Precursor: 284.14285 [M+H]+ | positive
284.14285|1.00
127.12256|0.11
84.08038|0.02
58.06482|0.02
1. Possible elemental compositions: C13H21N3O2S (+0.4 ppm), C13H18F5N (-1.3 ppm), C11H23FNO4P (+2.5 ppm), C10H22FN3O3S (-3.6 ppm); 10 CHNOPSFCl formulas within 5 ppm
2. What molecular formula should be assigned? C13H21N3O2S
3. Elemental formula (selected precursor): C13H22N3O2S+
4. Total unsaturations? 5
5. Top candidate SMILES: CN1CCN(C)C(CNS(=O)(=O)c2ccccc2)C1
6. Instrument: Orbitrap ID-X
7. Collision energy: NCE 20%
